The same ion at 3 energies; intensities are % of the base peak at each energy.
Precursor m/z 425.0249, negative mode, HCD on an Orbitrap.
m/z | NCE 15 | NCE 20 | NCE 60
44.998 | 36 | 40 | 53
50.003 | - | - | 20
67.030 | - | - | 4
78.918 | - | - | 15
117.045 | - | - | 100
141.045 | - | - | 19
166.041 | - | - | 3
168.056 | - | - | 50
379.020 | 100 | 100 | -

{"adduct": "[M+HCOO]-", "fragments": "379.020 C18H12BrN4O-; 168.056 C10H6N3-; 141.045 C9H5N2-; 78.918 Br-; 50.003 C3N-", "formula": "C18H13BrN4O", "smiles": "c1cc(C#N)ccc1-n1cnc(C(=O)Nc2ccc(Br)c(C)c2)c1"}
